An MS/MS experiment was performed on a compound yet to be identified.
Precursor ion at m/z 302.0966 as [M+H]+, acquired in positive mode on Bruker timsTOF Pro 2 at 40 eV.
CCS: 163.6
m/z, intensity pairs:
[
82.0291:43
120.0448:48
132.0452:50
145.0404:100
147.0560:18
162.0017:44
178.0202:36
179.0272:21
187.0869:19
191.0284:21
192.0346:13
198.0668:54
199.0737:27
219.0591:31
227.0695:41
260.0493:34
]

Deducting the [M+H]+ adduct from the precursor gives 302.0966 - 1.0073 = 301.0893 Da.
Tolerance 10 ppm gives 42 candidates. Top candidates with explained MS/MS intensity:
C15H15N3O2S +2.7 ppm, 100%
C10H16ClN7S +5.6 ppm, 96%
C8H12FN9OS +7.9 ppm, 100%
Tied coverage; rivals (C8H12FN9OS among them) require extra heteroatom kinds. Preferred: C15H15N3O2S, +2.7 ppm, RDBE 10.
What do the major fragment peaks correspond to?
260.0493 C12H10N3O2S+, loss of propene (C3H6)
219.0591 C11H11N2OS+, loss of C4H5NO
191.0284 C9H7N2OS+, loss of C6H9NO
187.0869 C11H11N2O+, loss of C4H5NOS
179.0272 C8H7N2OS+, loss of C7H9NO
178.0202 C8H6N2OS+, loss of C7H10NO
162.0017 C8H4NOS+, loss of C7H12N2O
145.0404 C8H5N2O+, loss of C7H11NOS
82.0291 C4H4NO+, loss of C11H12N2OS
Substructure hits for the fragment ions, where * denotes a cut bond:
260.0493 *n1c(SCc2ccon2)nc2ccccc2c1=O
219.0591 *Sc1nc2ccccc2c(=O)n1CCC
187.0869 *c1nc2ccccc2c(=O)n1CCC
179.0272 *Sc1nc2ccccc2c(=O)n1*
Assigned: 2-{[(1,2-oxazol-3-yl)methyl]sulfanyl}-3-propyl-3,4-dihydroquinazolin-4-one / C15H15N3O2S / CCCn1c(SCc2ccon2)nc2ccccc2c1=O
Remember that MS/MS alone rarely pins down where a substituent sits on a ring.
